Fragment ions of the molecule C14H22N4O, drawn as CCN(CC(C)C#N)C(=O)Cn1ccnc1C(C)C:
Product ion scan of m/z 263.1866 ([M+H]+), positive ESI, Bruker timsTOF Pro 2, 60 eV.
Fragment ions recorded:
peak 68.050 / 8 C4H6N+
peak 81.045 / 27 C4H5N2+
peak 82.066 / 6 C5H8N+
peak 83.061 / 3 C4H7N2+
peak 95.061 / 41 C5H7N2+
peak 96.069 / 70 C5H8N2+
peak 107.061 / 10 C6H7N2+
peak 108.068 / 7 C6H8N2+
peak 109.076 / 100 C6H9N2+
peak 111.092 / 6 C6H11N2+
peak 123.092 / 32 C7H11N2+
peak 138.066 / 5
Ion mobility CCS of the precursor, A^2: 160.8
